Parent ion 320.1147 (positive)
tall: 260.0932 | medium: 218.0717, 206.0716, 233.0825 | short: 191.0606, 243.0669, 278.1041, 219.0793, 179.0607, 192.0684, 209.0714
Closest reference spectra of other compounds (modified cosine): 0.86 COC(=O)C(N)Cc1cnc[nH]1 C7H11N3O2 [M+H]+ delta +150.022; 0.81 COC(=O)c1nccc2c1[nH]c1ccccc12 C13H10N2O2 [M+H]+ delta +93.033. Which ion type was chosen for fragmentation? [M+H]+. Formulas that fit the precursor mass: C17H13N5O2 (+1.6 ppm), C9H17N7O4S (+3.6 ppm), C7H19F2N7OS2 (+4.3 ppm); 29 CHNOPSFCl formulas within 5 ppm. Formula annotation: C17H13N5O2. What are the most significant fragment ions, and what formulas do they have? 278.1041 C15H12N5O+; 260.0932 C15H10N5+; 243.0669 C15H7N4+. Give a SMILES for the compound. COC(=O)c1cc2c([nH]c3ccccc32)c(-c2ccnc(N)n2)n1. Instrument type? Orbitrap ID-X. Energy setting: 60% (normalized).
